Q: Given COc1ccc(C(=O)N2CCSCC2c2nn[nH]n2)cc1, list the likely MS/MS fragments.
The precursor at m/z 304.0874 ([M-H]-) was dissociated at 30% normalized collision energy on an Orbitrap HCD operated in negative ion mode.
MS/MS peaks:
42.009:38 69.988:3[C3H2S-] 70.996:100[C3H3S-] 85.011:5[C4H5S-] 99.002:3 150.056:11[C8H8NO2-] 176.071:5[C10H10NO2-] 210.059:8[C10H12NO2S-] 304.087:42[C13H14N5O2S-]
